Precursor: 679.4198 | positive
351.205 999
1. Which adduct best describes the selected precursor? [2M+Na]+
2. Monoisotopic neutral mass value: 328.2151
3. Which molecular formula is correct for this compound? C20H28N2O2
4. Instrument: Bruker timsTOF Pro 2
5. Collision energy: stepped 20/40/60 eV
6. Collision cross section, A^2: 261.4
